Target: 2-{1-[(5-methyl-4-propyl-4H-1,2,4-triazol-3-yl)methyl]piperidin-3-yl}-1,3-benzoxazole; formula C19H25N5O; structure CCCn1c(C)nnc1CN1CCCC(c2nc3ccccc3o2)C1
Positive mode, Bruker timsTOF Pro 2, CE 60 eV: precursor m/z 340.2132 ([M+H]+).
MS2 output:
<peaks>
84.0558: 2
93.0338: 5
96.0811: 22
132.0447: 5
144.0811: 5
146.0607: 100
157.0526: 2
158.0603: 2
170.0605: 8
172.0765: 39
186.0917: 7
215.1189: 7
</peaks>
Collision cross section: 183.3
